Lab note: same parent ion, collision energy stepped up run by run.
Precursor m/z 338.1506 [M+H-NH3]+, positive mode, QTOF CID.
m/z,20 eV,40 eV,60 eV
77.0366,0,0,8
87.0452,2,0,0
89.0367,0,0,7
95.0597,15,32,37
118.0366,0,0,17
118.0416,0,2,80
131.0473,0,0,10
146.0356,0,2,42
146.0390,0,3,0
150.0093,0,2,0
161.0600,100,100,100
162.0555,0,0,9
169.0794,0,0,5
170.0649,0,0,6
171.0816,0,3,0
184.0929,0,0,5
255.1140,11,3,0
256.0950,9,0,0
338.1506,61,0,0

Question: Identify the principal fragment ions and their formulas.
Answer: 255.1140 C15H15N2O2+, 161.0600 C10H9O2+, 146.0356 C7H4N3O+, 118.0416 C6H4N3+, 95.0597 C5H7N2+
Question: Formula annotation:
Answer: C19H22N4O3
Question: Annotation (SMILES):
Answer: COc1ccc2oc(CNC3CCC(=O)NC3c3cnn(C)c3)cc2c1
